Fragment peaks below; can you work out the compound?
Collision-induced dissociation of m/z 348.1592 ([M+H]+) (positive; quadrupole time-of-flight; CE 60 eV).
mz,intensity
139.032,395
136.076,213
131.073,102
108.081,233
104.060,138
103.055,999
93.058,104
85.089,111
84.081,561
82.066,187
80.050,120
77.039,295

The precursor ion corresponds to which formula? C17H23ClN5O+. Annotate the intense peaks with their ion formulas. 139.032 C8H8Cl+; 103.055 C8H7+; 84.081 C5H10N+; 82.066 C5H8N+; 77.039 C6H5+. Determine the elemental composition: C17H22ClN5O. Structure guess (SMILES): Cc1c(C(=O)NC(C)c2cccc(Cl)c2)nnn1C1CCNCC1.
